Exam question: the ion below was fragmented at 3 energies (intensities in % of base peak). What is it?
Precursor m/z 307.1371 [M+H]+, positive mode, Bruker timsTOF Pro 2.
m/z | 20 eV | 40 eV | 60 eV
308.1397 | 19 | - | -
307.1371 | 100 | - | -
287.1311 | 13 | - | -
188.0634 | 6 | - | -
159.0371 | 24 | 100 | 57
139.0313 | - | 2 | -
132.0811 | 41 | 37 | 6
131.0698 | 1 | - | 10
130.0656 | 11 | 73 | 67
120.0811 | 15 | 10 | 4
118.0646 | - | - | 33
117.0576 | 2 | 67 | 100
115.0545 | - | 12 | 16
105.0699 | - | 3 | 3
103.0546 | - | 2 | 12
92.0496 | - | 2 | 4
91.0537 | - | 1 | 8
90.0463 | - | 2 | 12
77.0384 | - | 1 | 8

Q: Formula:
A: C15H16F2N4O
Q: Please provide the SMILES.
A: Cn1nc(C(=O)NCC2CC2c2cccnc2)cc1C(F)F
Q: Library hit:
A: 5-(difluoromethyl)-1-methyl-N-{[(1R,2R)-2-(pyridin-3-yl)cyclopropyl]methyl}-1H-pyrazole-3-carboxamide
